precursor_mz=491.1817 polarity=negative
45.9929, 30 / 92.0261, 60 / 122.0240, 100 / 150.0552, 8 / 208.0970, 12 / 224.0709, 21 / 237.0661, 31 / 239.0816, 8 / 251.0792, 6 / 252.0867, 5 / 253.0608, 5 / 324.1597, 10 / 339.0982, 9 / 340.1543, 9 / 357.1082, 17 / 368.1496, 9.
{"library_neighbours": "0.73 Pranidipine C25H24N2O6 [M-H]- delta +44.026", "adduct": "[M-H]-", "neutral_mass": "492.1897", "formula": "C27H28N2O7", "fragments": "237.0661 C14H9N2O2-; 122.0240 C6H4NO2-; 92.0261 C6H4O-", "class": "Organoheterocyclic compounds > Pyridines and derivatives > Hydropyridines", "smiles": "COCCOC(=O)C1=C(C)NC(C)=C(C(=O)OCC=Cc2ccccc2)C1c1cccc([N+](=O)[O-])c1", "name": "cilnidipine", "instrument": "Orbitrap ID-X", "collision_energy": "30% (normalized)"}
